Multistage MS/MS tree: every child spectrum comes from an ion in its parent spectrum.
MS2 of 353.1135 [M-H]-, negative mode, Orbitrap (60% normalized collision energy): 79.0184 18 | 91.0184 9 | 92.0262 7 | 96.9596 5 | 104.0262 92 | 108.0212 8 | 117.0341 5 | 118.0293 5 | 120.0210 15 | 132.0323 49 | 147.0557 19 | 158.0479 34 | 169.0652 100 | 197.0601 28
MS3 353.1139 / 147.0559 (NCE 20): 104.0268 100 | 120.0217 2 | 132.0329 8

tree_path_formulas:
C19H17N2O5-, minus C11H10O4 gives C8H7N2O-
Formula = C19H18N2O5
Smiles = COc1ccc(C2=NN(C(=O)C3CC3C(=O)O)C(c3ccco3)C2)cc1
